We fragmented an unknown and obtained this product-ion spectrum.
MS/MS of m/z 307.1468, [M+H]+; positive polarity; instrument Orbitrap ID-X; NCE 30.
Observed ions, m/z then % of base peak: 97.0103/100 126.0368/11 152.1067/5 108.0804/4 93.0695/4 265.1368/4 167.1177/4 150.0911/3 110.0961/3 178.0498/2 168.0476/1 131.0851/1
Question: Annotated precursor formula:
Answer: C16H23N2O2S+
Question: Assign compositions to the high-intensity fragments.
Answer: 152.1067 C9H14NO+, 126.0368 C6H8NS+, 97.0103 C5H5S+
Question: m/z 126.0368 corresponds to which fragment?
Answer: C6H8NS+
Question: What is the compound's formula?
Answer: C16H22N2O2S
Question: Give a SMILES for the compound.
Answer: CC(=O)N1CCC2(CC1)CC2N(Cc1ccsc1)C(C)=O
